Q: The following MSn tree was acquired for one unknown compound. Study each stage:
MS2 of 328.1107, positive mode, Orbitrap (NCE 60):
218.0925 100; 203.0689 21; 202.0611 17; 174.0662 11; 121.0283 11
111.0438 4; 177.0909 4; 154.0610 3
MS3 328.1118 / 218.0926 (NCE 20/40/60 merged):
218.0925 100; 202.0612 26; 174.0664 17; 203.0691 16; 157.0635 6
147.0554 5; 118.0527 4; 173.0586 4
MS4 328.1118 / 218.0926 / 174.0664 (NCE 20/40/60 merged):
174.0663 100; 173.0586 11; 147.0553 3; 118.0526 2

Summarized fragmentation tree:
C17H18N3O2S+, minus C6H6S gives C11H12N3O2+, minus C2H4O gives C9H8N3O+
{"adduct": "[M+H]+", "formula": "C17H17N3O2S", "smiles": "COc1cc2ncnc(N3CCc4sccc4C3)c2cc1OC"}
